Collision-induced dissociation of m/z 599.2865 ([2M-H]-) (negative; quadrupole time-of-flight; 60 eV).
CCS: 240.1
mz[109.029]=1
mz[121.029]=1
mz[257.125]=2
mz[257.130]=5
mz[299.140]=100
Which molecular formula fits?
C17H20N2O3
Fragmentation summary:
299.140 C17H19N2O3-; 257.130 C15H17N2O2-
Annotation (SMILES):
CN(Cc1cccc(N(C)C)c1)C(=O)c1cc(O)cc(O)c1
